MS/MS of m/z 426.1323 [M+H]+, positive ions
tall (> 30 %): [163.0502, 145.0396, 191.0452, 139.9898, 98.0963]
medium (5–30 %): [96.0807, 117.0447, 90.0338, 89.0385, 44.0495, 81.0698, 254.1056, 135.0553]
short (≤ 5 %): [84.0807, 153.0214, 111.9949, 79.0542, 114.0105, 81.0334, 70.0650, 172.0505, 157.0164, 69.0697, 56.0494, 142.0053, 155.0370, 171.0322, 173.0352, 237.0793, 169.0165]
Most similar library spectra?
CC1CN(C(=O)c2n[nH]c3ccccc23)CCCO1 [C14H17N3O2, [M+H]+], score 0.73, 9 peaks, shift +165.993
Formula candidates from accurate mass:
C21H20ClN5O3 (-1.0 ppm), C18H23N3O7S (-1.5 ppm), C13H25FN7O2PS2 (+4.1 ppm); 102 CHNOPSFCl formulas within 5 ppm
Determine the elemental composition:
C21H20ClN5O3
RDBE:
14
Putative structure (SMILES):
C1C(CNC(=O)c2ccncc2Cl)CCCN1C(=O)c1n[nH]c2ccccc2c1=O
Which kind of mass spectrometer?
Orbitrap ID-X
Energy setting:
NCE 60
